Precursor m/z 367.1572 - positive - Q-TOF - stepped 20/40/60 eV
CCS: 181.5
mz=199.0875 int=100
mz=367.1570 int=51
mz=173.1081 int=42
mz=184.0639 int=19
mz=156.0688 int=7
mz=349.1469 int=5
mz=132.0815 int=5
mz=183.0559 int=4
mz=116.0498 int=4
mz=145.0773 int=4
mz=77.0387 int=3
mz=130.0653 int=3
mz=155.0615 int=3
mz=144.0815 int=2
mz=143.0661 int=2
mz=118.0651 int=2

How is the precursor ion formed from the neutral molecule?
[M+H]+
Formula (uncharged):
C20H19FN4O2
Any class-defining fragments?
77.0387 = phenyl
Elucidated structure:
CCc1c(C(=O)Nc2ccc(F)c(NC(C)=O)c2)cnn1-c1ccccc1
